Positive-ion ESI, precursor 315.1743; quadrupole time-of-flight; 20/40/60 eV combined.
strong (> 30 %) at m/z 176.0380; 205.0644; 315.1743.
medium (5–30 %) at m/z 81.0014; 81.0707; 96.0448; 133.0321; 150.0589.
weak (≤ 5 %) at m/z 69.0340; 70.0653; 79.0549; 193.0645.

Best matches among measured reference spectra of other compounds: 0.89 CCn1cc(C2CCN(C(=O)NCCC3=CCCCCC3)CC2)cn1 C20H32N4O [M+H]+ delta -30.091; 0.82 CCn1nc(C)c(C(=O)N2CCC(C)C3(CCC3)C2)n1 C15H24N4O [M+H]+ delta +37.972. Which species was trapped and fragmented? [M+H]+. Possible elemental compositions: C15H23F5O (+0.4 ppm), C15H26N2O3S (+1.9 ppm), C17H27ClO3 (+6.8 ppm); 32 CHNOPSFCl formulas within 10 ppm. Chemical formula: C15H26N2O3S. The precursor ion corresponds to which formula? C15H27N2O3S+. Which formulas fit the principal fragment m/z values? 205.0644 C7H13N2O3S+; 176.0380 C6H10NO3S+; 150.0589 C5H12NO2S+; 133.0321 C5H9O2S+; 96.0448 C5H6NO+; 81.0707 C6H9+; 81.0014 CH5O2S+; 70.0653 C4H8N+. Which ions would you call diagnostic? 70.0653 = pyrrolinium (proline/pyrrolidine immonium). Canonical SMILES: CS(=O)(=O)C1CCN(C(=O)NCCC2=CCCCCC2)C1.
